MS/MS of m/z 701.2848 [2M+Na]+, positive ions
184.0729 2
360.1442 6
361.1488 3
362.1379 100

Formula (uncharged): C20H21NO4
Tentative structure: COc1cccc(C(CC(=O)O)NC(=O)c2cccc3c2CCC3)c1
MS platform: Bruker timsTOF Pro 2
Energy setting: stepped 20/40/60 eV
CCS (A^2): 269.5
